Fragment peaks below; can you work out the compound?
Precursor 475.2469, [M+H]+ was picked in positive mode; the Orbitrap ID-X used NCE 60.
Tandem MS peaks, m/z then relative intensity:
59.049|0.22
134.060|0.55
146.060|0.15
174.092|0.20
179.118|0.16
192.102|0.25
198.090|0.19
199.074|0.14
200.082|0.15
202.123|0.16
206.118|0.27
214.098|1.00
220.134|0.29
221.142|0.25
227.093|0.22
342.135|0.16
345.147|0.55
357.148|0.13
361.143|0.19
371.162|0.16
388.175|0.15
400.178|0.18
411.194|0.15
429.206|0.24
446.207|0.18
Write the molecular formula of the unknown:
C26H30N6O3
Groups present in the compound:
lactam, alcohol, aniline nitrogen, benzene ring, piperidine, pyrimidine
Annotation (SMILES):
N1(C)C(=O)c2ccccc2N(C)c2nc(Nc3ccc(N4CCC(O)CC4)cc3OCC)ncc21
Compound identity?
XMD8-92
